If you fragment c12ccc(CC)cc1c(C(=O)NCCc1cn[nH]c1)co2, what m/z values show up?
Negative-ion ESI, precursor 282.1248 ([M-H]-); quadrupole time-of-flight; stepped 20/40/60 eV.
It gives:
{130.043, 0.646}
{131.050, 0.021} <C9H7O->
{136.052, 0.281} <C6H6N3O->
{145.067, 1.000} <C10H9O->
{188.071, 0.023} <C11H10NO2->
{282.125, 0.470} <C16H16N3O2->
Ion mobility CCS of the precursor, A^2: 165.9
